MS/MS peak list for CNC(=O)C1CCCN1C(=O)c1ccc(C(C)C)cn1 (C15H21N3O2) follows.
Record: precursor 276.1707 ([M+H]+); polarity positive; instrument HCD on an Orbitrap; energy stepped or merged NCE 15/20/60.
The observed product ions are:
>30%: 138.0912,217.1336 [C13H17N2O+],245.1284 [C14H17N2O2+] | 5-30%: 93.0696,166.0863 | <5%: 70.0649 [C4H8N+],91.0539 [C7H7+],103.0540 [C8H7+],120.0806 [C8H10N+],276.1708 [C15H22N3O2+]
